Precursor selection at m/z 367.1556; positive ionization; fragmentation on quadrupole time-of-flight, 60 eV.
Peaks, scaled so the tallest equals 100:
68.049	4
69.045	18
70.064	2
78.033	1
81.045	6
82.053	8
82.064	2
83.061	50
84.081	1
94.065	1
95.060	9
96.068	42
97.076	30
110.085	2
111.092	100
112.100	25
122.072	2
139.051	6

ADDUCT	[M+H]+
FORMULA	C15H22N6O3S
SMILES	CCN1CCN(S(=O)(=O)c2cc(C(N)=O)n(C)c2)CC1c1ncc[nH]1
